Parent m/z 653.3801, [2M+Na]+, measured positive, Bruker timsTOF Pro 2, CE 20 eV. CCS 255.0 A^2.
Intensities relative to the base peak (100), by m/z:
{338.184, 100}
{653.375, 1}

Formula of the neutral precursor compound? C18H25N3O2
Give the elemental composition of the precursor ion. C36H50N6NaO4+
Assign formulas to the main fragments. 338.184 C18H25N3NaO2+
